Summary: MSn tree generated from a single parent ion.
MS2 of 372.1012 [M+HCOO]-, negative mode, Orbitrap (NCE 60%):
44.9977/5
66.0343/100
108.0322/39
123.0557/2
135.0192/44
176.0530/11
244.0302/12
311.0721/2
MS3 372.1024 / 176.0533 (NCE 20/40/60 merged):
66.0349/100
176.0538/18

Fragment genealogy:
C18H18N3O4S-, minus C8H8N2O4 gives C10H10NS-
Chemical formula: C17H17N3O2S. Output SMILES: COc1ccc(NC(=O)CC(c2ccsc2)n2cccc2)cn1.
